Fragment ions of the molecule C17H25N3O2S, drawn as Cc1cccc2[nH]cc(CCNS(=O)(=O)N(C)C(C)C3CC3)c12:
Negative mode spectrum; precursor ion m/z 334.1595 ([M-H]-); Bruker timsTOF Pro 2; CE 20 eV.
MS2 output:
64.9711 3
91.9814 35
171.0933 12
177.0710 100
235.0553 45
334.1599 20
Collision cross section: 173.2
